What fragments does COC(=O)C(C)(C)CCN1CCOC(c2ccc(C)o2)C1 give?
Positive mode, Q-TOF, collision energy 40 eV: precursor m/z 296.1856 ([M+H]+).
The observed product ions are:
up to 5%: [69.070 [C5H9+], 101.060 [C5H9O2+], 136.076 [C8H10NO+], 167.095 [C9H13NO2+]]
5 to 30%: [101.096 [C6H13O+]]
over 30%: [73.066 [C4H9O+], 129.092 [C7H13O2+]]
Ion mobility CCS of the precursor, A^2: 173.2
